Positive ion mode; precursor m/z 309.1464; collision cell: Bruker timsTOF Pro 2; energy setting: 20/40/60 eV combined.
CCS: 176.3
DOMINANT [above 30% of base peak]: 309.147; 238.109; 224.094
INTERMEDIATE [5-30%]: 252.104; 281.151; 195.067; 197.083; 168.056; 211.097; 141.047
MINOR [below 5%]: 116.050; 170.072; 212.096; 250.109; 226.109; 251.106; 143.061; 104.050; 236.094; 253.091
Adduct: [M+H]+
Formula: C16H16N6O
Smiles: c1nc(N2CCN(C)C(=O)C2)c2ncn(-c3ccccc3)c2n1
Name: 1-methyl-4-(9-phenyl-9H-purin-6-yl)piperazin-2-one
